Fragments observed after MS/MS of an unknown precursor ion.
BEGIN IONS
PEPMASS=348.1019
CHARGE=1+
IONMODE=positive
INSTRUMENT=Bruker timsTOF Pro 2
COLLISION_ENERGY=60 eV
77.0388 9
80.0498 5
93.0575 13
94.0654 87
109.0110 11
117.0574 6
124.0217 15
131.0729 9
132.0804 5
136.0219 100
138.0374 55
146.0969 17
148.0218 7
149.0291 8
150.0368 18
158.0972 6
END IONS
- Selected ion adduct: [M+H]+
- Formula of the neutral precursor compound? C16H17N3O4S
- Structure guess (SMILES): CC1CCN(C(=O)CN2C(=O)C(=O)N(C)C2=O)c2ccccc2S1
